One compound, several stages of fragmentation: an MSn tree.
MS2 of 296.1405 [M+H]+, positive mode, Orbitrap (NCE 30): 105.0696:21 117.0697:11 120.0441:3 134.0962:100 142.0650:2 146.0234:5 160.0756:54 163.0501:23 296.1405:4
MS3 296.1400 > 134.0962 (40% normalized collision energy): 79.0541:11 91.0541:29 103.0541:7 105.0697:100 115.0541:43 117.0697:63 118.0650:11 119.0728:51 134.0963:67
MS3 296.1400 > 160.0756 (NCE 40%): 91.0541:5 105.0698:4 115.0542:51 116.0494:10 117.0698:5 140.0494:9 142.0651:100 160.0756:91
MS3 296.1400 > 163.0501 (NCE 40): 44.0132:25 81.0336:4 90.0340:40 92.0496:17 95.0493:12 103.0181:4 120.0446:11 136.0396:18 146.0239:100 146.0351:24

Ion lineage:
C17H18N3O2+ -(C8H6N2O2)-> C9H12N+
C17H18N3O2+ -(C7H8N2O)-> C10H10NO+
C17H18N3O2+ -(C9H11N)-> C8H7N2O2+
{"formula": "C17H17N3O2", "smiles": "NC(=O)c1ccc(NC(=O)N2CCc3ccccc3C2)cc1"}
